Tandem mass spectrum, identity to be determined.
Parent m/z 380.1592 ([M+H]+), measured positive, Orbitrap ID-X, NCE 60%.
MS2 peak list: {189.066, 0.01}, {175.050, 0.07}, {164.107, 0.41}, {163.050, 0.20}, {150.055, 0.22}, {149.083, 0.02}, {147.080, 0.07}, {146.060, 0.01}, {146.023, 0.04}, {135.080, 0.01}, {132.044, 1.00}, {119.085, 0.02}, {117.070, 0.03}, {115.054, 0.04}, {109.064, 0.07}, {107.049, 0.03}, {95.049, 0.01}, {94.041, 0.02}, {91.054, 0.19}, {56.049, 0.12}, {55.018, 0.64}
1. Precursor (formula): C21H22N3O4+
2. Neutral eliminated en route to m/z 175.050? C12H15NO2
3. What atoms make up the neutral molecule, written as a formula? C21H21N3O4
4. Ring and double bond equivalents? 13
5. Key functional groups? amide; methoxy; benzene ring; pyrimidine
6. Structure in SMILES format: N(C(=O)CCn1c(=O)[nH]c(=O)c2ccccc21)C1(c2cccc(OC)c2)CC1
